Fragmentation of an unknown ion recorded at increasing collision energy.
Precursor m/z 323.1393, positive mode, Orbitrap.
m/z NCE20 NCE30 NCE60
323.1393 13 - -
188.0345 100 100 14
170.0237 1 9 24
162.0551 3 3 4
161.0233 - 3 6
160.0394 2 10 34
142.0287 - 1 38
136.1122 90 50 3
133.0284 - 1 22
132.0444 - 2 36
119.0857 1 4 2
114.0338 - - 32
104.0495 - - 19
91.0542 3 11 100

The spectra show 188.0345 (C10H6NO3+) as the strongest signal at low energy, with 91.0542 (C7H7+) taking its place at high energy.
adduct: [M+H]+
fragments: 188.0345 C10H6NO3+; 170.0237 C10H4NO2+; 160.0394 C9H6NO2+; 142.0287 C9H4NO+; 136.1122 C9H14N+; 133.0284 C8H5O2+; 132.0444 C8H6NO+; 114.0338 C8H4N+
formula: C19H18N2O3
class: Phenylpropanoids and polyketides > Cinnamic acids and derivatives > Hydroxycinnamic acids and derivatives
smiles: N#CC(=Cc1ccc(O)c(O)c1)C(=O)NCCCc1ccccc1
name: TYRPHOSTIN AG 555
